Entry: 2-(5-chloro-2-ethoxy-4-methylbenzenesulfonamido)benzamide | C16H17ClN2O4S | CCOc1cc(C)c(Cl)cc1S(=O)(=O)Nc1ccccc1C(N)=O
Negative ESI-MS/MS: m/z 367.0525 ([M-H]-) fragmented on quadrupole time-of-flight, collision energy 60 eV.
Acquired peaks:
90.036: 3 = C6H4N-
92.051: 4 = C6H6N-
117.046: 34 = C7H5N2-
126.035: 3
140.004: 30
141.011: 17 = C7H6ClO-
155.999: 30
166.067: 4
182.001: 5
194.061: 88
204.036: 2
214.042: 7
219.058: 5
228.023: 7
230.038: 100
255.034: 4
273.044: 9
278.006: 2 = C13H9ClNO2S-
294.000: 10 = C13H9ClNO3S-
337.006: 3 = C14H10ClN2O4S-
Ion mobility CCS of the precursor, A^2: 179.3
